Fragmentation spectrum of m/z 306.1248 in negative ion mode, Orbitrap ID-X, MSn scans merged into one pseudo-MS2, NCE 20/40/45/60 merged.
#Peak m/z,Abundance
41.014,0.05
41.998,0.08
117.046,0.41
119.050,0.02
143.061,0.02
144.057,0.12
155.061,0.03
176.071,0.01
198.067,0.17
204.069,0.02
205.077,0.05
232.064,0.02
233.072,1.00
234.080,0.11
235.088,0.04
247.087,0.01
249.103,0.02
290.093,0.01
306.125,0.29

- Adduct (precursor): [M-H]-
- Which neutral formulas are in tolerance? C18H17N3O2 (0.0 ppm), C10H18F5N3O2 (+0.5 ppm), C10H19ClFN7O (-0.9 ppm), C12H23Cl2N5 (-3.2 ppm); 16 CHNOPSFCl formulas within 5 ppm
- Identify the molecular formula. C18H17N3O2
- Main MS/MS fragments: 234.080 C15H10N2O-; 233.072 C15H9N2O-; 198.067 C11H8N3O-; 144.057 C8H6N3-; 117.046 C7H5N2-
- Peaks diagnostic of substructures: 41.998 = cyanate
- Groups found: lactam; methoxy; aniline nitrogen; benzene ring
- What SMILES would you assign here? COc1ccc(C2Nc3ccccc3NC3=C2C(=O)NC3)cc1
